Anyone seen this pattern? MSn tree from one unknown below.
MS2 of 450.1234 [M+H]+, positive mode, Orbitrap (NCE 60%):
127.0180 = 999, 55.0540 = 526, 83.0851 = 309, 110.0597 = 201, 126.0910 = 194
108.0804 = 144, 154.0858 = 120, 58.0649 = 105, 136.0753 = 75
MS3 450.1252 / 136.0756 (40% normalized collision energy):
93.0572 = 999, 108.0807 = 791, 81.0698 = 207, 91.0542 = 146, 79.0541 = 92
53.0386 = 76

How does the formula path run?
C21H25ClN3O4S+, minus C13H15ClN2O3S gives C8H10NO+
Question: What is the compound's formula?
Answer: C21H24ClN3O4S
Question: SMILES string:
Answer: CCC1CC(C(=O)Nc2ccc(C)c(S(=O)(=O)Nc3ccc(Cl)cc3)c2)CC(=O)N1
